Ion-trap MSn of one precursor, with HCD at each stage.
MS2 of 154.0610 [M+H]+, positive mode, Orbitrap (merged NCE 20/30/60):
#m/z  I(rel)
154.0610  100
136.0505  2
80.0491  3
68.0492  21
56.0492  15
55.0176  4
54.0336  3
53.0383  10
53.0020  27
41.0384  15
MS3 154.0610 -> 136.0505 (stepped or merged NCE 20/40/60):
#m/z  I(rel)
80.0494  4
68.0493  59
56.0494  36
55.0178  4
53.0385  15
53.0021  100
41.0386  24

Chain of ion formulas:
C6H8N3O2+ -(H2O)-> C6H6N3O+
Question: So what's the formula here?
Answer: C6H7N3O2
Question: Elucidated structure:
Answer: O=C(O)c1cn(C2CC2)nn1
